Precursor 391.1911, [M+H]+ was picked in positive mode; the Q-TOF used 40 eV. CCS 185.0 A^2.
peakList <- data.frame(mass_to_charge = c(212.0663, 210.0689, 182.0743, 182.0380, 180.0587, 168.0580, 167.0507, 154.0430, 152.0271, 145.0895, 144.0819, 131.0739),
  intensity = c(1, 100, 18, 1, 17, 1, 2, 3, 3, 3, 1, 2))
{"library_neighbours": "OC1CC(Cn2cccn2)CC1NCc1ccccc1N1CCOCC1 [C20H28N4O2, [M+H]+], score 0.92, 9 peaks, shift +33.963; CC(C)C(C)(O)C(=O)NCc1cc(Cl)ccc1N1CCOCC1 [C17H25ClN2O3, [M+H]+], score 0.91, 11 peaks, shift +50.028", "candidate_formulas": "C20H29F3O2S (-0.5 ppm), C20H27ClN4O2 (+4.0 ppm), C22H28ClFN2O (-9.2 ppm), C21H30N2OS2 (+9.9 ppm); 101 CHNOPSFCl formulas within 10 ppm", "formula": "C20H27ClN4O2", "groups": "alcohol, secondary amine, aniline nitrogen, benzene ring, morpholine, pyrazole, aryl chloride", "smiles": "Clc1cccc(N2CCOCC2)c1CNC1CC(Cn2cccn2)CC1O"}
